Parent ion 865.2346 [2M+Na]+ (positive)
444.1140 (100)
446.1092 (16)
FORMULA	C18H23N5O3S2
RDBE	10
INSTRUMENT	Bruker timsTOF Pro 2
COLLISION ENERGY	20/40/60 eV combined
CCS	272.1
